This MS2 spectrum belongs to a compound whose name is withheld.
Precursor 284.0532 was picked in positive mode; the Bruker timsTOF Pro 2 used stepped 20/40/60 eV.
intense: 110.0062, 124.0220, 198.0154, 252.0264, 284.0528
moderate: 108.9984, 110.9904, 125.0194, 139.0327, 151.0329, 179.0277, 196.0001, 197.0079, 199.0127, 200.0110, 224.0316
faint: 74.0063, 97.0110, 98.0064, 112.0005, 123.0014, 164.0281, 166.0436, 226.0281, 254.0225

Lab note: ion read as [M+H]+, so M = 284.0532 - 1.0073 = 283.0459 Da.
Formula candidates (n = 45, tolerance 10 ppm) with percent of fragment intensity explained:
C11H13N3O2S2 +3.6 ppm, 94%
C10H15ClFNO3S +5.0 ppm, 93%
C8H11F2N3O4S +7.4 ppm, 86%
C11H13N3O2S2 accounts for the largest share of fragment intensity and is selected (+3.6 ppm, RDBE 7).
Fragments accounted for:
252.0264 C10H10N3OS2+, loss of methanol (CH4O)
224.0316 C9H10N3S2+, loss of C2H4O2
198.0154 C7H8N3S2+, loss of C4H6O2
196.0001 C7H6N3S2+, loss of C4H8O2
166.0436 C7H8N3S+, loss of C4H6O2S
164.0281 C7H6N3S+, loss of C4H8O2S
Interpreted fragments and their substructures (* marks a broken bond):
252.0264 *C(=O)C(C)Sc1nnc(-c2cccs2)n1C
224.0316 *C(C)Sc1nnc(-c2cccs2)n1C
198.0154 *Sc1nnc(-c2cccs2)n1C
196.0001 *Sc1nnc(-c2cccs2)n1C
In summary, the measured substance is COC(=O)C(C)Sc1nnc(-c2cccs2)n1C, of composition C11H13N3O2S2.
